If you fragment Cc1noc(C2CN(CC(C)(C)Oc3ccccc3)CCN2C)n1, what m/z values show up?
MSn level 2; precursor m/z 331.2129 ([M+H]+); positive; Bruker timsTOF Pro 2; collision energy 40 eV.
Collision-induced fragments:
m/z	rel. int.	label
70.0655	0.02	C4H8N+
82.0530	0.02	C4H6N2+
82.0654	0.02	C5H8N+
96.0686	0.02	C5H8N2+
97.0766	1.00	C5H9N2+
110.0974	0.03	C7H12N+
138.1158	0.13	C8H14N2+
153.1395	0.32	C9H17N2+
247.1809	0.04	C15H23N2O+
